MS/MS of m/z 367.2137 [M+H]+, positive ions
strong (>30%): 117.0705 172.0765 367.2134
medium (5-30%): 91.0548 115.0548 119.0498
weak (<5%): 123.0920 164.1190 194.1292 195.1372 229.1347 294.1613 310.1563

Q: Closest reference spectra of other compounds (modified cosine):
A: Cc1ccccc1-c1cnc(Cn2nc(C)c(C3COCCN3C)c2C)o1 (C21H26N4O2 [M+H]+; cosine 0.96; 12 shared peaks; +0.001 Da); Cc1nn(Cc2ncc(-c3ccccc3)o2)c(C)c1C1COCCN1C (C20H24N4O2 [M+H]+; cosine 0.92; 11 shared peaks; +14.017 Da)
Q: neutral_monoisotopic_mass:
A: 366.2056
Q: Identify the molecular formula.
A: C21H26N4O2
Q: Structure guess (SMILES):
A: Cc1ccc(-c2cnc(Cn3nc(C)c(C4COCCN4C)c3C)o2)cc1
Q: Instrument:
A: Bruker timsTOF Pro 2
Q: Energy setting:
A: 20/40/60 eV combined
Q: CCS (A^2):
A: 199.8
